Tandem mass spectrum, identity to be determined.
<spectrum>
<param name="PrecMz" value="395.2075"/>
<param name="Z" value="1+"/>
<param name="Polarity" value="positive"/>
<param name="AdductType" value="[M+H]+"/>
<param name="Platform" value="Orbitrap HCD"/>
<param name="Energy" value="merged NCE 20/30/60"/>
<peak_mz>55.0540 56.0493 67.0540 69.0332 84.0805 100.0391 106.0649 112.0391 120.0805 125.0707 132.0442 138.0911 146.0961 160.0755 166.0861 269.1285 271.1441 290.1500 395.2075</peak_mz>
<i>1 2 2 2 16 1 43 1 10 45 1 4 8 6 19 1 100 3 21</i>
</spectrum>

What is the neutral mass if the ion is [M+H]+? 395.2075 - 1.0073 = 394.2002 Da.
Candidates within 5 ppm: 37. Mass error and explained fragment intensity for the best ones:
C22H26N4O3 -0.7 ppm, 100%
C13H28FN8O3P -1.0 ppm, 100%
C19H27FN4O4 -3.6 ppm, 100%
C20H31N2O4P -4.9 ppm, 100%
Tied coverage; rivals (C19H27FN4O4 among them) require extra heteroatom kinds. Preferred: C22H26N4O3, -0.7 ppm, RDBE 12.
Sub-formulas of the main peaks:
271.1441 C16H19N2O2+, loss of C6H8N2O
166.0861 C9H12NO2+, loss of C13H15N3O
160.0755 C10H10NO+, loss of C12H17N3O2
146.0961 C10H12N+, loss of C12H15N3O3
138.0911 C8H12NO+, loss of C14H15N3O2
125.0707 C6H9N2O+, loss of C16H18N2O2
120.0805 C8H10N+, loss of C14H17N3O3
106.0649 C7H8N+, loss of C15H19N3O3
84.0805 C5H10N+, loss of C17H17N3O3; tetrahydropyridinium (piperidine type)
Substructures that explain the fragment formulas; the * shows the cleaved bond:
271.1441 *C1CCN(C(=O)C2CC(=O)N(c3ccccc3)C2)CC1
160.0755 *C1CC(=O)N(c2ccccc2)C1
125.0707 *Oc1ncc(CC)cn1
106.0649 *CN(*)c1ccccc1
Identified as c1ccccc1N1CC(C(=O)N2CCC(Oc3ncc(CC)cn3)CC2)CC1=O (molecular formula C22H26N4O3).
